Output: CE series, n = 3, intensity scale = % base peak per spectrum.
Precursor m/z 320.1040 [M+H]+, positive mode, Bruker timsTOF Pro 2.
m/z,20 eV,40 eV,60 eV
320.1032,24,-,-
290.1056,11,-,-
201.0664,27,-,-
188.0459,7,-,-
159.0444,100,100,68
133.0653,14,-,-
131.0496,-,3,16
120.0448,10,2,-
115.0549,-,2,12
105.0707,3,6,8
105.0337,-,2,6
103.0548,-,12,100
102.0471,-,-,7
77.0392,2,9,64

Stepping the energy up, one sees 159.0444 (C10H7O2+) lose its lead to 103.0548 (C8H7+).
Dominant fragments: 159.0444 C10H7O2+; 133.0653 C9H9O+; 131.0496 C9H7O+; 115.0549 C9H7+; 103.0548 C8H7+; 77.0392 C6H5+. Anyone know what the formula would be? C18H13N3O3. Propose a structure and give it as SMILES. Cc1c(C(=O)Nc2nonc2-c2ccccc2)oc2ccccc12.
